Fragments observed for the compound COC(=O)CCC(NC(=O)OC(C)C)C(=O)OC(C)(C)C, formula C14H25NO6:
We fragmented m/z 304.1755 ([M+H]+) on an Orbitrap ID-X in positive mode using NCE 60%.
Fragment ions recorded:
84.0440 100
56.0492 23
116.0702 13
130.0495 6
98.0597 4
